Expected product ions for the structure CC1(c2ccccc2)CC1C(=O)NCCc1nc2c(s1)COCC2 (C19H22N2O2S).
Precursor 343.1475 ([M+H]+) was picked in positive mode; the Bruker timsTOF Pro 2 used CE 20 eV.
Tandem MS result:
high [above 30% of base peak]: 159.0807 [C11H11O+], 168.0480 [C8H10NOS+], 185.0747 [C8H13N2OS+], 343.1480 [C19H23N2O2S+]
mid [5-30%]: 131.0859 [C10H11+], 176.1075 [C11H14NO+]
low [below 5%]: 138.0378 [C7H8NS+], 141.0705 [C11H9+], 156.0482 [C7H10NOS+], 325.1374 [C19H21N2OS+]
